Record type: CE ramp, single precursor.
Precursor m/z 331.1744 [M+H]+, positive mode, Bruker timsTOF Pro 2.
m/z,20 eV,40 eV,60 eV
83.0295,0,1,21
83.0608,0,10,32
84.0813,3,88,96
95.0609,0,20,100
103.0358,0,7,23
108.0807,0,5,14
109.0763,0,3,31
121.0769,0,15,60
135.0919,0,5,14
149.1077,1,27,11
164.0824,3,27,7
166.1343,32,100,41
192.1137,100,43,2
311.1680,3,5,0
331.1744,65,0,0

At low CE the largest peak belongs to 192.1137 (C10H14N3O+); by high CE, 95.0609 (C5H7N2+) is largest.
formula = C15H21F3N4O
name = 4-(1-methyl-1H-pyrazol-5-yl)-N-{[1-(trifluoromethyl)cyclopropyl]methyl}piperidine-1-carboxamide
smiles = Cn1nccc1C1CCN(C(=O)NCC2(C(F)(F)F)CC2)CC1
